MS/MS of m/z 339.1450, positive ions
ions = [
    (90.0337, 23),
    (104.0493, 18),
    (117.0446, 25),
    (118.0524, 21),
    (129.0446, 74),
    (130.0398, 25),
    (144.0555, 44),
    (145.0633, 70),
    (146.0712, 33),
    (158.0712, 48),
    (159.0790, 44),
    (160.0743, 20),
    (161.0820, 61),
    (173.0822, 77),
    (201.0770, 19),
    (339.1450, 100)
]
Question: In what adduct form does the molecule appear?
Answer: [M+H]+
Question: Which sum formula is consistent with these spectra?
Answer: C18H18N4O3
Question: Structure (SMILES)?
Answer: CCOc1ccccc1OCC(=O)NN=C1N=C(N)c2ccccc21
Question: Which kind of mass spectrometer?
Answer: Orbitrap ID-X, MSn scans merged into one pseudo-MS2
Question: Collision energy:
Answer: stepped or merged NCE 20/30/40/60
